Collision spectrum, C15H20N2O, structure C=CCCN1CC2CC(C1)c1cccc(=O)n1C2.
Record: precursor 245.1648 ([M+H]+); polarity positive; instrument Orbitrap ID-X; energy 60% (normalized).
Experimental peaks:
big peaks [over 30%]	55.0539 [C4H7+] 70.0647 [C4H8N+] 98.0959 [C6H12N+]
mid-size peaks [5 to 30%]	44.0493 [C2H6N+] 58.0648 [C3H8N+]
